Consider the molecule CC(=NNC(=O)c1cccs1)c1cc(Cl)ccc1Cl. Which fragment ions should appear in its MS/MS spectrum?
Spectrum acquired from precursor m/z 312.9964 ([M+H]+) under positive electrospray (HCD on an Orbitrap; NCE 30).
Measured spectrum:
85.010 (22, C4H5S+), 110.989 (74, C5H3OS+), 185.987 (999, C8H6Cl2N+), 228.993 (143, C9H7Cl2N2O+), 312.996 (76, C13H11Cl2N2OS+)
